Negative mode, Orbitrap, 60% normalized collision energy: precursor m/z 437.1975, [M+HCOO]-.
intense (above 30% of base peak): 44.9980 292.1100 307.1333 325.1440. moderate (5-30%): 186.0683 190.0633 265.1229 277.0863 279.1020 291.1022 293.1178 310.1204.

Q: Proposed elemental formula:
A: C22H29FO5
Q: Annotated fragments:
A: 325.1440 C20H21O4-; 310.1204 C19H18O4-; 307.1333 C20H19O3-; 293.1178 C19H17O3-; 292.1100 C19H16O3-; 186.0683 C12H10O2-
Q: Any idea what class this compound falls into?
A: Lipids and lipid-like molecules > Steroids and steroid derivatives > Hydroxysteroids
Q: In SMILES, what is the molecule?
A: C12(F)C(O)CC3(C)C(CC(C)C3(O)C(=O)CO)C1CCC1=CC(=O)C=CC12C
